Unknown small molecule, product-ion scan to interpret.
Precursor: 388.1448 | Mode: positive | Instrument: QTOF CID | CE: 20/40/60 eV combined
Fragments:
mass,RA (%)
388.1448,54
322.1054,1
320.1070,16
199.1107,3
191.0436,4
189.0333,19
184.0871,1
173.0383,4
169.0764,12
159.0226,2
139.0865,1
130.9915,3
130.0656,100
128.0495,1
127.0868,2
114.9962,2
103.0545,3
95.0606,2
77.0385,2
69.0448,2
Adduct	[M+H]+
Neutral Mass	387.1365
Precursor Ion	C18H22N5O3S+
Fragments	320.1070 C15H18N3O3S+, 169.0764 C11H9N2+, 130.0656 C9H8N+
Formula	C18H21N5O3S
Rdbe	11
Groups	methoxy, aniline nitrogen, sulfonamide, benzene ring, imidazole, pyrazole
Smiles	COCCn1cc(S(=O)(=O)N2CC(n3ccnc3)Cc3ccccc32)cn1
